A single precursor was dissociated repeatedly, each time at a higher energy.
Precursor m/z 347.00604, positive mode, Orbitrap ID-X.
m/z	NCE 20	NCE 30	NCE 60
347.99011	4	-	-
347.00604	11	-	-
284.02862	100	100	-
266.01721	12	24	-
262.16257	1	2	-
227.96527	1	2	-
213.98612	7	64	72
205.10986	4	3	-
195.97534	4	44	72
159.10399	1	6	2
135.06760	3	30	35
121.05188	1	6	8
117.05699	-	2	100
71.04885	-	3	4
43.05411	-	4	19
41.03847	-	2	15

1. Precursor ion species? [M+H]+
2. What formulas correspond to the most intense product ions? 266.01721 C12H13BrNO+, 195.97534 C8H7BrN+, 43.05411 C3H7+, 41.03847 C3H5+
3. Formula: C12H15BrN2O3S
4. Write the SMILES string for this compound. CC(C)C(=O)N1CCc2cc(Br)c(S(N)(=O)=O)cc21
